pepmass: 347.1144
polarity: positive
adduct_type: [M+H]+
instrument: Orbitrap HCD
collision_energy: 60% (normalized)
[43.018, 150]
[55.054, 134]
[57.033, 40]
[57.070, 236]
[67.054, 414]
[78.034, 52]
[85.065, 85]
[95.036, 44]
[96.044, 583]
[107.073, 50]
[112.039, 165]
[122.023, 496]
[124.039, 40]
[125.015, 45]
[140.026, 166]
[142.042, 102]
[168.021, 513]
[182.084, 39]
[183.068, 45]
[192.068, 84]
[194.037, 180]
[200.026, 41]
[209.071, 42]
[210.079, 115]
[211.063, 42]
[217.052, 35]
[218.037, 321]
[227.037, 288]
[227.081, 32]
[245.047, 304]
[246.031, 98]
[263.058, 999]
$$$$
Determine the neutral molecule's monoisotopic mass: 346.1084
Molecular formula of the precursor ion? C18H20ClN2O3+
Key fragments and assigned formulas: 263.058 C13H12ClN2O2+, 168.021 C8H7ClNO+, 96.044 C5H6NO+
Note: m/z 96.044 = C5H6NO+
Anyone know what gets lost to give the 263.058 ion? C5H8O
Key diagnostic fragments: 57.070 = butyl cation
Proposed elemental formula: C18H19ClN2O3
Total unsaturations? 10
Groups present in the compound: amide, benzene ring, pyridine, aryl chloride
Molecular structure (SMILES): Cc1ccc(Cl)cc1NC(=O)c1ccc(OC2CCOCC2)nc1
